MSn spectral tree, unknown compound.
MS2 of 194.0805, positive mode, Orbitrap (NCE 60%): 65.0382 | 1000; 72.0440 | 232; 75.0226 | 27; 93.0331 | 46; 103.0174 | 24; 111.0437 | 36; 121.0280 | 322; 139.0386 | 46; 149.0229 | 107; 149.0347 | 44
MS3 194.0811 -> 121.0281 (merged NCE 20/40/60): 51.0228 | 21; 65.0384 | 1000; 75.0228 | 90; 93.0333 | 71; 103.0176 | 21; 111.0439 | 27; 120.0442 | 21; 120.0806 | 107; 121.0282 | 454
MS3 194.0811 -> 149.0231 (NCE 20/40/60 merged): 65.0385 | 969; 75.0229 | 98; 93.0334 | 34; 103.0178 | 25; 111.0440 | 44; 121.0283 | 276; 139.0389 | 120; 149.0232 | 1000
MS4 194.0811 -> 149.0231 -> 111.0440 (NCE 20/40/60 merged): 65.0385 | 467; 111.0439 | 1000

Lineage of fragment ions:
C10H12NO3+ -(C3H7NO)-> C7H5O2+
C10H12NO3+ -(C2H7N)-> C8H5O3+
ADDUCT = [M+H]+
FORMULA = C10H11NO3
SMILES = CN(C)C(=O)c1cccc(C(=O)O)c1
